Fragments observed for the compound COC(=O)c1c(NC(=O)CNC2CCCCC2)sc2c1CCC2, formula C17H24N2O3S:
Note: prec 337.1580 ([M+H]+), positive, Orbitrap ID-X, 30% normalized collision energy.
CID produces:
83.085 8
112.112 100
166.032 5
194.027 9
198.058 5
206.027 27
223.054 46
305.133 22
337.159 4
